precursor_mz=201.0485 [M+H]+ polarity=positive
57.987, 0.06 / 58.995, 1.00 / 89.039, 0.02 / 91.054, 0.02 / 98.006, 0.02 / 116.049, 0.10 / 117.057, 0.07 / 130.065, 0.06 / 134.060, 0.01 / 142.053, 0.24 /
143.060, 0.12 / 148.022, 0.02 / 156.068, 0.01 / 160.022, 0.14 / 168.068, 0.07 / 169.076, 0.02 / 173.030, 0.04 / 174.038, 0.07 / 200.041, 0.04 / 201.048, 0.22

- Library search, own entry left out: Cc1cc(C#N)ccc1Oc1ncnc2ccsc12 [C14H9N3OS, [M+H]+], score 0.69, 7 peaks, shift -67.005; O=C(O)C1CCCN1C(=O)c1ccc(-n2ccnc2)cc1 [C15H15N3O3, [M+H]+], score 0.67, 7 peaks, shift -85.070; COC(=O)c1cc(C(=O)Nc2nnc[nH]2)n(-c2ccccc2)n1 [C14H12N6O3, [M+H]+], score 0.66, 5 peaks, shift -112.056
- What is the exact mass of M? 200.0408
- Composition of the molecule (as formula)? C11H8N2S
- State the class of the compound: Indoles
- Origin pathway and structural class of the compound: Alkaloids / Tryptophan alkaloids
- SMILES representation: c1ccc2c(-c3nccs3)c[nH]c2c1
- Identify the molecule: Camalexin
- Main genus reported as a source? Arabidopsis
- MS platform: Orbitrap ID-X
- Which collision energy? NCE 60
